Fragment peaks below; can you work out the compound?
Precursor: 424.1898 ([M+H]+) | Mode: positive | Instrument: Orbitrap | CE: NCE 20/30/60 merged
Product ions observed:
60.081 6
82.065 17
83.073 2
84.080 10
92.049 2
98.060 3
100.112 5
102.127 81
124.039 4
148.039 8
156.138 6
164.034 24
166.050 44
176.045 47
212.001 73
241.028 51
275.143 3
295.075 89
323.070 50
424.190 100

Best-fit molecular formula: C20H29N3O5S. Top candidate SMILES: CCCN(CCC)C(=O)C1CCN(S(=O)(=O)c2ccc3c(c2)NC(=O)CO3)CC1.
